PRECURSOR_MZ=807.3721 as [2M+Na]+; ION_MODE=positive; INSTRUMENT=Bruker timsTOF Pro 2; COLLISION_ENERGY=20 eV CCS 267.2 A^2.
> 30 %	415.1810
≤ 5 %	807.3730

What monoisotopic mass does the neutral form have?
392.1911
Identify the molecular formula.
C21H26F2N2O3
